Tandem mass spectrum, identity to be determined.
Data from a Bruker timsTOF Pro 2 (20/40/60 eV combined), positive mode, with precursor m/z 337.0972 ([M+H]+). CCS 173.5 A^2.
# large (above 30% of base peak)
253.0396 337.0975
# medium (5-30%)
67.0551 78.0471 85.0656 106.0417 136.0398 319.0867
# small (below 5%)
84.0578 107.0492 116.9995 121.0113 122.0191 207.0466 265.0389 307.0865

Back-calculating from [M+H]+, 337.0972 - 1.0073 yields a neutral mass of 336.0899 Da.
Mass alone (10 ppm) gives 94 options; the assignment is C14H16N4O4S, error +2.1 ppm, RDBE 9.
Proposed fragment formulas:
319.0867 C14H15N4O3S+, loss of water (H2O)
307.0865 C13H15N4O3S+, loss of formaldehyde (CH2O)
253.0396 C9H9N4O3S+, loss of C5H8O
136.0398 C7H6NO2+, loss of C7H11N3O2S
85.0656 C5H9O+, loss of C9H8N4O3S
84.0578 C3H6N3+, loss of C11H11NO4S
78.0471 C6H6+, loss of C8H11N4O4S
67.0551 C5H7+, loss of C9H10N4O4S
The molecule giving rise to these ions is O=c1[nH]nc(SCc2ccc([N+](=O)[O-])cc2)n1CC1CCCO1 (C14H16N4O4S).
